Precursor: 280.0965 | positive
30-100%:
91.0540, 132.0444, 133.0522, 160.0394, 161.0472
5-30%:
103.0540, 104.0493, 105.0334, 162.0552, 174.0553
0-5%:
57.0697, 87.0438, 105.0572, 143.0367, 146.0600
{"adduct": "[M+H]+", "candidate_formulas": "C17H13NO3 (-1.1 ppm), C11H14N5O2P (+2.6 ppm), C12H16F3NOS (-4.5 ppm); 17 CHNOPSFCl formulas within 5 ppm", "formula": "C17H13NO3", "fragments": "161.0472 C9H7NO2+, 160.0394 C9H6NO2+, 133.0522 C8H7NO+, 132.0444 C8H6NO+, 91.0540 C7H7+", "class": "Carbonyl compounds", "smiles": "O=C(COc1cccc2c(=O)[nH]ccc12)c1ccccc1", "instrument": "Orbitrap ID-X", "collision_energy": "NCE 60"}
